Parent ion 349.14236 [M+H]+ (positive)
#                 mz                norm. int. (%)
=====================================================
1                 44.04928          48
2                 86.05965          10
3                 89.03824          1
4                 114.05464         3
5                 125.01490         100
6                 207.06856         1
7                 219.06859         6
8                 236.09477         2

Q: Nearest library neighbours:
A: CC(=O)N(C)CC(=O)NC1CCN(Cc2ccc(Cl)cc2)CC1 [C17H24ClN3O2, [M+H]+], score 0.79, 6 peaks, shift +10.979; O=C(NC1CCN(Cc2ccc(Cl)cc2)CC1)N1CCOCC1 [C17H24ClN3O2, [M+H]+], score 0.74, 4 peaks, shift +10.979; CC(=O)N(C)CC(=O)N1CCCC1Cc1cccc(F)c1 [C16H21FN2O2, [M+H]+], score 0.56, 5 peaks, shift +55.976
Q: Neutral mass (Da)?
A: 348.1353
Q: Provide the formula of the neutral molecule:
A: C17H21ClN4O2
Q: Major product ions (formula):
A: 219.06859 C12H12ClN2+; 125.01490 C7H6Cl+; 114.05464 C5H8NO2+; 86.05965 C4H8NO+; 44.04928 C2H6N+
Q: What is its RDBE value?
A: 9
Q: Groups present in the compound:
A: amide; benzene ring; imidazole; aryl chloride
Q: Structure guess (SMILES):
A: CC(=O)N(C)CC(=O)NCCc1cn(Cc2ccc(Cl)cc2)cn1
Q: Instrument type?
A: Orbitrap ID-X
Q: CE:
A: NCE 60
